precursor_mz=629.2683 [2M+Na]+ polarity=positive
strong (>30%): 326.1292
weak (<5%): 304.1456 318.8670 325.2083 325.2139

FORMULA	C16H18FN3O2
RDBE	9
INSTRUMENT	Bruker timsTOF Pro 2
COLLISION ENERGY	20/40/60 eV combined
CCS	258.3
